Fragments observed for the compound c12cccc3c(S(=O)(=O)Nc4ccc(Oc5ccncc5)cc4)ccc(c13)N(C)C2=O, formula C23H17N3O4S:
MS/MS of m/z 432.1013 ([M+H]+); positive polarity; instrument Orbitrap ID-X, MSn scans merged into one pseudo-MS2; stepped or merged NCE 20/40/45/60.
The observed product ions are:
* 52.0307, 9
* 79.0415, 100
* 111.0314, 3
* 186.0788, 62
* 432.1013, 10
